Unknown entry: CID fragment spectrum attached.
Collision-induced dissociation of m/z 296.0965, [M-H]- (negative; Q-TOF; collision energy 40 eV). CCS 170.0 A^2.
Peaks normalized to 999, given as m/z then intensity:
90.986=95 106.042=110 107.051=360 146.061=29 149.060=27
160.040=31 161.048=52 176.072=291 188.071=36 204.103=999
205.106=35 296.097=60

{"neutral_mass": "297.1035", "fragments": "204.103 C12H14NO2-, 176.072 C10H10NO2-, 107.051 C7H7O-, 106.042 C7H6O-, 90.986 C2H3O2S-", "formula": "C14H19NO4S", "groups": "amide, phenol, benzene ring", "smiles": "Cc1ccc(C(=O)N2CCS(=O)(=O)C(C)(C)C2)cc1O"}
